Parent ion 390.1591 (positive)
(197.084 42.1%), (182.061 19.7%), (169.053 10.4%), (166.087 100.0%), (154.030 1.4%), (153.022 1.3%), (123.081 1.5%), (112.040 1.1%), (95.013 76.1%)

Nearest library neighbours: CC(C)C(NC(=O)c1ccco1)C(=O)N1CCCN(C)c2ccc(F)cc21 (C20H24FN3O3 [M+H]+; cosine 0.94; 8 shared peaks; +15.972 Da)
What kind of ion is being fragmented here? [M+H]+
What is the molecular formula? C20H24ClN3O3
Deduced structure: CC(C)C(NC(=O)c1ccco1)C(=O)N1CCCN(C)c2ccc(Cl)cc21
Instrument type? Bruker timsTOF Pro 2
CE: 40 eV
Collision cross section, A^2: 189.8
